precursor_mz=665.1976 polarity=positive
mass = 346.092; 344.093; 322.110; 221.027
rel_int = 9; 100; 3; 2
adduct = [2M+Na]+
neutral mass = 321.1035
formula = C16H19NO4S
fragments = 344.093 C16H19NNaO4S+
smiles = COc1ccc(S(=O)(=O)NCC2CCCO2)c2ccccc12
name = 4-methoxy-N-[(oxolan-2-yl)methyl]naphthalene-1-sulfonamide
instrument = Bruker timsTOF Pro 2
collision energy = stepped 20/40/60 eV
ccs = 257.1
